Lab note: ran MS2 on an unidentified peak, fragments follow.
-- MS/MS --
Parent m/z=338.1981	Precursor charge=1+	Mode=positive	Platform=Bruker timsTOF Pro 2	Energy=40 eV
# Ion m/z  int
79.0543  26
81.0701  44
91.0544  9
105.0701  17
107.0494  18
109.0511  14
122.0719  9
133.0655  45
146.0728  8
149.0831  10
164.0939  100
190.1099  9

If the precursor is [M+H]+, then M = 338.1981 - 1.0073 = 337.1908 Da.
23 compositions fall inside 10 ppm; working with C19H23N5O (+1.7 ppm; RDBE 11).
Here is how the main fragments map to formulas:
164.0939 C7H10N5+, loss of C12H14O
133.0655 C9H9O+, loss of C10H15N5
107.0494 C7H7O+, loss of C12H17N5
81.0701 C6H9+, loss of C13H15N5O
79.0543 C6H7+, loss of C13H17N5O
Pieces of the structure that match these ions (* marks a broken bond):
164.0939 *N(C)c1cc(C)nc2ncnn12
107.0494 *C(*)Oc1ccccc1
81.0701 *C1CC(*)C1(C)C
79.0543 *c1ccccc1
The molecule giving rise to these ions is Cc1cc(N(C)C2CC(Oc3ccccc3)C2(C)C)n2ncnc2n1 (C19H23N5O).
